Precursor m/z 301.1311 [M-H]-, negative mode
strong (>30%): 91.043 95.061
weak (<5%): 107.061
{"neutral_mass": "302.1379", "formula": "C15H18N4O3", "precursor_ion": "C15H17N4O3-", "fragments": "107.061 C6H7N2-; 95.061 C5H7N2-; 91.043 C6H5N-", "smiles": "Cc1cc(C)n(CCOC(=O)c2ccc(NC(N)=O)cc2)n1", "instrument": "Bruker timsTOF Pro 2", "collision_energy": "60 eV", "ccs": "179.7"}
